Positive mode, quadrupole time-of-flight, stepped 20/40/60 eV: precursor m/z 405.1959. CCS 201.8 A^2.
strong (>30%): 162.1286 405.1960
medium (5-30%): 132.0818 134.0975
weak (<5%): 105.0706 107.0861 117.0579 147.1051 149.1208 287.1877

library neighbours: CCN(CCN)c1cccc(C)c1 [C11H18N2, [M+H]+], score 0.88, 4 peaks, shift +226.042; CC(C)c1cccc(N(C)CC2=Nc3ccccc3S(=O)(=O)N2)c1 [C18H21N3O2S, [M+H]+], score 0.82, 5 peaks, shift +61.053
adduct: [M+H]+
candidate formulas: C20H28N4O3S (+1.0 ppm), C20H31ClF2N2S (+5.4 ppm), C21H26F2N4S (+9.9 ppm); 113 CHNOPSFCl formulas within 10 ppm
formula: C20H28N4O3S
precursor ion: C20H29N4O3S+
fragments: 162.1286 C11H16N+, 134.0975 C9H12N+, 132.0818 C9H10N+
rdbe: 9
groups: amide, sulfone, aniline nitrogen, benzene ring, pyrazole
smiles: CCN(CC(=O)Nc1cc(C)nn1C1CCS(=O)(=O)C1)c1ccc(C)cc1C
